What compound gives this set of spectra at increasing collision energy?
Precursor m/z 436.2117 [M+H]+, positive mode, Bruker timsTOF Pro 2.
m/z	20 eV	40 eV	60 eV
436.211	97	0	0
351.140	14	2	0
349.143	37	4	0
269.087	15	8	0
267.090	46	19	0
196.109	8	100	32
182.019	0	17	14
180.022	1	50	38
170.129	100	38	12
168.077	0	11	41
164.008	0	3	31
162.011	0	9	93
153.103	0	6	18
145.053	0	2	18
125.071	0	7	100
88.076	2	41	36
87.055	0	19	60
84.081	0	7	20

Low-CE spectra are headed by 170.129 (C8H16N3O+); high-CE spectra are headed by 125.071 (C6H9N2O+).
- Formula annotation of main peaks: 349.143 C17H22ClN4O2+, 267.090 C13H16ClN2O2+, 196.109 C9H14N3O2+, 180.022 C9H7ClNO+, 170.129 C8H16N3O+, 168.077 C7H10N3O2+, 162.011 C9H5ClN+, 153.103 C8H13N2O+
- Which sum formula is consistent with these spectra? C21H30ClN5O3
- Structure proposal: O=C(NCC(c1ccc(Cl)cc1)N1CCOCC1)N1CCC(N2CCNC2=O)CC1
- Name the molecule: N-[2-(4-chlorophenyl)-2-(morpholin-4-yl)ethyl]-4-(2-oxoimidazolidin-1-yl)piperidine-1-carboxamide
